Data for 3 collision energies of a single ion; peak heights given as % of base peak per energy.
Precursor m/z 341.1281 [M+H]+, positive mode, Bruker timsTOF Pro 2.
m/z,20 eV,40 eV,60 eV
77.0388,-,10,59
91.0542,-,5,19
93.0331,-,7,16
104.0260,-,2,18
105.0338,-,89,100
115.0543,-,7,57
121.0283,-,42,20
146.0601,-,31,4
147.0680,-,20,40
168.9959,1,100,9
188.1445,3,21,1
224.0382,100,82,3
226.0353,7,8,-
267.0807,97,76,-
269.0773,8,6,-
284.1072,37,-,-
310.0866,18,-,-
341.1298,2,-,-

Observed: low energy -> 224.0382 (C10H10NO3S+) base peak; high energy -> 105.0338 (C7H5O+) base peak.
FORMULA: C14H20N4O4S
SMILES: C=CCNS(=O)(=O)c1cccc(C(=O)NCCNC(=O)NC)c1
